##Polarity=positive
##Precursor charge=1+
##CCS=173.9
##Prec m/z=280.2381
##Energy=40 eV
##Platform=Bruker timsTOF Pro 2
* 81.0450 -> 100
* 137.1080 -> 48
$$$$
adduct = [M+H]+
formula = C16H29N3O
precursor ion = C16H30N3O+
rdbe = 4
smiles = CC(C)Cn1cc(CNCC2CCOC2C(C)C)cn1
